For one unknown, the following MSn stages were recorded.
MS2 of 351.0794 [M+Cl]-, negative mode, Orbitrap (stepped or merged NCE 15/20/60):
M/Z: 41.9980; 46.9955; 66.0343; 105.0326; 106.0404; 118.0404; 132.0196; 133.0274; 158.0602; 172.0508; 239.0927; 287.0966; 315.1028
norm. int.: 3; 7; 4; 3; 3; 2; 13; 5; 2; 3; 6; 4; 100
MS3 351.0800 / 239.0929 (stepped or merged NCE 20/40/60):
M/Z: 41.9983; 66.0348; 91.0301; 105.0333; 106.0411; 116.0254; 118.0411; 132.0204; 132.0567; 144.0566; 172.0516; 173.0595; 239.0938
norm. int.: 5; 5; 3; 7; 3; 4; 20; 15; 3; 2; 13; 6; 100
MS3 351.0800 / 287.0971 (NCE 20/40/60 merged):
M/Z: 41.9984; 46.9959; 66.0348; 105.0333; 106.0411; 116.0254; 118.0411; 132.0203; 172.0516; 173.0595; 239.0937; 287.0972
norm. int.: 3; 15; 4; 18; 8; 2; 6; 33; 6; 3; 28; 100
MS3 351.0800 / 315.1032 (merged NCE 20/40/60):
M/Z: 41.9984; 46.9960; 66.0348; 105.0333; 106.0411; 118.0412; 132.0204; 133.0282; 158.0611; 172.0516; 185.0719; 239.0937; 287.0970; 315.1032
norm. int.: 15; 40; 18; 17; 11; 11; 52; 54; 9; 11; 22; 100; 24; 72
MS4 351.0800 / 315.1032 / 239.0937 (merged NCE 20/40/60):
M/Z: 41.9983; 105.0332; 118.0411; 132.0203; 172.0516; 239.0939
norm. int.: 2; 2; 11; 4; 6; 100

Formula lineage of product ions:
C14H16ClN6OS-, minus ClH gives C14H15N6OS-
Q: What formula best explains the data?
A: C14H16N6OS
Q: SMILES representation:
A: CSCCC(C(=O)Nc1ccn2nnnc2c1)n1cccc1
